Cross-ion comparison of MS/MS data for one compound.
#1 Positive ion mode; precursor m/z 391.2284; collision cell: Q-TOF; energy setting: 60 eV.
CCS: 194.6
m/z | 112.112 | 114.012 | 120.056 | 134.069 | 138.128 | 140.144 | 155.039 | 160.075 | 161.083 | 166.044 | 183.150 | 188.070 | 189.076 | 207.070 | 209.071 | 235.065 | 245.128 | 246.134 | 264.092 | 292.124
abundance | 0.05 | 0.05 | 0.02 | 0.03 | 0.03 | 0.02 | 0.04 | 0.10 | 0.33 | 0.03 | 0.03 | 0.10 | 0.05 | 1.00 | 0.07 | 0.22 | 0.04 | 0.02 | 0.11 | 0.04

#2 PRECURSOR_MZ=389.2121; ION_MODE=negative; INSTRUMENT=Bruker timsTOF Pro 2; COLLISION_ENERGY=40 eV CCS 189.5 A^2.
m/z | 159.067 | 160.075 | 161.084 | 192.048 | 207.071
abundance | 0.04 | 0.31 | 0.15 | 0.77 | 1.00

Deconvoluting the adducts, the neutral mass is 390.2211 from 391.2284 as [M+H]+; 390.2194 from 389.2121 as [M-H]-.
formula: C19H30N6OS
fragments: from the [M-H]- precursor, 207.071 C9H11N4S-, 161.084 C8H9N4-, 159.067 C8H7N4-
smiles: CSc1nc2nc(C)c(CC(=O)NCCCN3CCCCC3C)c(C)n2n1
